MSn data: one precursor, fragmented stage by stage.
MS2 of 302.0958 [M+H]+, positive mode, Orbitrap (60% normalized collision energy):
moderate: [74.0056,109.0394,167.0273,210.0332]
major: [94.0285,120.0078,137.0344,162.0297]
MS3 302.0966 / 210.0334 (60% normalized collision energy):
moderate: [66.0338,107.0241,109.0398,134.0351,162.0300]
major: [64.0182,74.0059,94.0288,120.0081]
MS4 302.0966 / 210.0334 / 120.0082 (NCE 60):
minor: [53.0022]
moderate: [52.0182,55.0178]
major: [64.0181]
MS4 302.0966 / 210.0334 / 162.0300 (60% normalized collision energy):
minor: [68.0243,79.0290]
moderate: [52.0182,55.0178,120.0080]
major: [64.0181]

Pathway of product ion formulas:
C15H16N3O2S+, minus C7H8 gives C8H8N3O2S+, minus CH4S gives C7H4N3O2+
{"formula": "C15H15N3O2S", "smiles": "CSc1nc(=O)c2c([nH]1)NC(=O)CC2c1ccc(C)cc1"}
